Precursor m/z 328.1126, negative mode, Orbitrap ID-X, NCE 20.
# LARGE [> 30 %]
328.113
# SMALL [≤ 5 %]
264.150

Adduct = [M-H]-
Formula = C17H19N3O2S
Smiles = Cc1cc(C)c(C)c(S(=O)(=O)Nc2ccn3nccc3c2)c1C
